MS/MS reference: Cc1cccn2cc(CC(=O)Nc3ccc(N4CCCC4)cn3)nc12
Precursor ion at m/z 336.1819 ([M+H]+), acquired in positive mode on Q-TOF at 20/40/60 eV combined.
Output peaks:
83.049 <12>
92.050 <13>
94.066 <6>
96.082 <13>
97.078 <11>
119.058 <15>
133.067 <11>
139.041 <50>
145.075 <40> "C9H9N2+"
162.103 <8> "C9H12N3+"
164.118 <24> "C9H14N3+"
164.123 <9>
164.129 <8>
173.072 <100> "C10H9N2O+"
224.093 <17>
336.179 <46> "C19H22N5O+"
